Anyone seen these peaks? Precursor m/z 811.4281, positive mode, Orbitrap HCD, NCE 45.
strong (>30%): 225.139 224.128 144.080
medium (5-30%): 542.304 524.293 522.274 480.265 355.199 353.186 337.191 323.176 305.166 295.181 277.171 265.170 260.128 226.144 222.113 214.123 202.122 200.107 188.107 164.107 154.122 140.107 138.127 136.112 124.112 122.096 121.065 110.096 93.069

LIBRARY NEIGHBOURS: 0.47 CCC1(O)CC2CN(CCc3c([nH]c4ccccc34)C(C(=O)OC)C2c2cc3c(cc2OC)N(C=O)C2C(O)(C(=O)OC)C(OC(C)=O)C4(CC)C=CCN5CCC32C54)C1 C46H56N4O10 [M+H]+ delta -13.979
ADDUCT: [M+H]+
FORMULA: C46H58N4O9
FRAGMENTS: 225.139 C15H17N2+, 224.128 C12H18NO3+, 144.080 C10H10N+
CLASS: Alkaloids and derivatives > Vinca alkaloids
SMILES: CCC1(O)CC2CN(CCc3c([nH]c4ccccc34)C(C(=O)OC)(c3cc4c(cc3OC)N(C)C3C(O)(C(=O)OC)C(OC(C)=O)C5(CC)C=CCN6CCC43C65)C2)C1
NAME: vinblastine
MAIN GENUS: Catharanthus
